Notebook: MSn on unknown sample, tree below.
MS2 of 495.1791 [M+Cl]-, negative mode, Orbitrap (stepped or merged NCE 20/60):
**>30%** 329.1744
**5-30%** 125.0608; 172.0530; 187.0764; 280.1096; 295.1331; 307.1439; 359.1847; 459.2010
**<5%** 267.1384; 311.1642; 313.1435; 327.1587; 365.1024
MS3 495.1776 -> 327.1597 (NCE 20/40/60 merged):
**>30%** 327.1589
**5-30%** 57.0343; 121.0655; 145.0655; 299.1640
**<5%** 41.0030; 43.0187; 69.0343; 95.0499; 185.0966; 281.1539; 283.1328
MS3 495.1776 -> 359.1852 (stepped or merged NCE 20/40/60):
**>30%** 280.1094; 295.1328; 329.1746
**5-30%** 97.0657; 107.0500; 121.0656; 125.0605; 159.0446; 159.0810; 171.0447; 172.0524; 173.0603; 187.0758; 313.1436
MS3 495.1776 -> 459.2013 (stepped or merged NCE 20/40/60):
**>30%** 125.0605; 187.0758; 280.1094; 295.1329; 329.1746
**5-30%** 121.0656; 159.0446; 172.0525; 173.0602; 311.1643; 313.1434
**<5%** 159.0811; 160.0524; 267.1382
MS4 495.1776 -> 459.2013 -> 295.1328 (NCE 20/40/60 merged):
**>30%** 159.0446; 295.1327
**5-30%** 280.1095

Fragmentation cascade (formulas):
C25H32ClO8- -(C5H9ClO4)-> C20H23O4-
C25H32ClO8- -(ClH)-> C25H31O8- -(C6H12O5)-> C19H19O3-
Question: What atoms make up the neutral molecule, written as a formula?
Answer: C25H32O8
Question: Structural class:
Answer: Pregnane steroids
Question: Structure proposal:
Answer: C1CC2C(C(O)CC3(C)C2CCC3(O)C(=O)COC(=O)CCC(=O)O)C2(C)C=CC(=O)C=C12
Question: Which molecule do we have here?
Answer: Prednisolone hemisuccinate
